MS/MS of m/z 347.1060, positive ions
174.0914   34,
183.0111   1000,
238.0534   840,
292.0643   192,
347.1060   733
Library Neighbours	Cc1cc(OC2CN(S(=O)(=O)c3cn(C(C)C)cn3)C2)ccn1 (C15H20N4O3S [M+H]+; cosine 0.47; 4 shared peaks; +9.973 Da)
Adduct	[M+H]+
Formula	C17H18N2O4S
Precursor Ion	C17H19N2O4S+
Fragments	238.0534 C11H12NO3S+, 183.0111 C8H7O3S+
Groups	sulfonamide, benzene ring, pyridine
Smiles	Cc1cc(OC2CN(S(=O)(=O)c3ccc4c(c3)CCO4)C2)ccn1
Instrument	Orbitrap ID-X
Collision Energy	NCE 20%
